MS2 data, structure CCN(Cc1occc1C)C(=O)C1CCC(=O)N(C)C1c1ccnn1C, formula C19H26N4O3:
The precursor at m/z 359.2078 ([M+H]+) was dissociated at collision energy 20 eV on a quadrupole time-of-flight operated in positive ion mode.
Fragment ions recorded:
95.050 (100), 175.088 (14), 220.108 (21), 246.124 (19), 271.108 (98), 302.151 (45), 328.167 (44), 359.208 (17)
